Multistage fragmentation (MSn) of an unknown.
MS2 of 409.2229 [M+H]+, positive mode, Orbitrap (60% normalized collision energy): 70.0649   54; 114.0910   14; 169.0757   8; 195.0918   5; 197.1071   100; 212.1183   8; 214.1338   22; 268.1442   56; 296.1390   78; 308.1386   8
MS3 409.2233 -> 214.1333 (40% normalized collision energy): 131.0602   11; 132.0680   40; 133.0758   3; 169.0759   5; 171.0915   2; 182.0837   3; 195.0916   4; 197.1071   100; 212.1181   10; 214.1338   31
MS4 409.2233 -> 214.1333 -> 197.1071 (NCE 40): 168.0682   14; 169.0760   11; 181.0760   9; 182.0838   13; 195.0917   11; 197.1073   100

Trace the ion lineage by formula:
C23H29N4O3+ -(C10H13NO3)-> C13H16N3+ -(H3N)-> C13H13N2+
Formula	C23H28N4O3
Smiles	O=C(C1CC(=O)N(C2CCOCC2)C1)N1CCC(c2ccc3cccnc3n2)CC1
